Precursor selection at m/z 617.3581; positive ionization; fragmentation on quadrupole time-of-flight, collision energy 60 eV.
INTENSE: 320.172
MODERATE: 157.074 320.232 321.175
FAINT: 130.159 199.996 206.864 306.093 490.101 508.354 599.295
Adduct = [2M+Na]+
Formula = C18H23N3O
Groups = amide; benzene ring; pyrazole
Smiles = O=C(Cc1ccc2cn[nH]c2c1)N(CC1CCC1)CC1CC1
